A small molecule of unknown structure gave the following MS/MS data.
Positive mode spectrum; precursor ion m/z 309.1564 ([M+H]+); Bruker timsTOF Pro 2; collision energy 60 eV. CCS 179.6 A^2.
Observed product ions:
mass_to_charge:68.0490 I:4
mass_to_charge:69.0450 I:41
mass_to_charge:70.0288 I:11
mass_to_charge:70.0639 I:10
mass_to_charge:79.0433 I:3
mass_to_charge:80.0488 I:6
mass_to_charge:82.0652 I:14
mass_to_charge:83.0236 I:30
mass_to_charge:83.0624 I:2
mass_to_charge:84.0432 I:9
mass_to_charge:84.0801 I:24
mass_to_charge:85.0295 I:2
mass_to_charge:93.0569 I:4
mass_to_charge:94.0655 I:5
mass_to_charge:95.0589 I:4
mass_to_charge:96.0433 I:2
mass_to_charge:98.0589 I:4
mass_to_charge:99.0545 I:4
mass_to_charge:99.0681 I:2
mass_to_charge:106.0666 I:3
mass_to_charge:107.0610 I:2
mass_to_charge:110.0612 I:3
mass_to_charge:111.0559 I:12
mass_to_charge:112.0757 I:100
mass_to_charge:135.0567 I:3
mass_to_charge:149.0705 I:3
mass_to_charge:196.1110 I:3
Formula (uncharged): C14H20N4O4
What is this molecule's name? (2R,6R)-4-{[5-(methoxymethyl)-1,2-oxazol-3-yl]methyl}-2-methyl-6-(3-methyl-1,2,4-oxadiazol-5-yl)morpholine
Deduced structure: COCc1cc(CN2CC(C)OC(c3nc(C)no3)C2)no1
